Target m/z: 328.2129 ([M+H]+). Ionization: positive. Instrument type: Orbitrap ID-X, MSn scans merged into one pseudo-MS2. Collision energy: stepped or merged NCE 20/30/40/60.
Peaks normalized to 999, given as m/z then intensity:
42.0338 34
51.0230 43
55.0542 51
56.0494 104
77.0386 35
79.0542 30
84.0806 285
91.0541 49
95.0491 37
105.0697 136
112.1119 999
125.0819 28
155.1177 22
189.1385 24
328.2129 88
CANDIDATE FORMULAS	C14H30FNO6 (-0.3 ppm), C18H25N5O (-0.9 ppm), C10H27ClFN9 (-1.8 ppm); 9 CHNOPSFCl formulas within 5 ppm
FORMULA	C18H25N5O
FRAGMENTS	112.1119 C7H14N+, 105.0697 C8H9+, 84.0806 C5H10N+, 56.0494 C3H6N+, 55.0542 C4H7+
GROUPS	amide, tertiary amine, benzene ring, piperidine
SMILES	CCN1CCCC(NC(=O)c2cn(CCc3ccccc3)nn2)C1
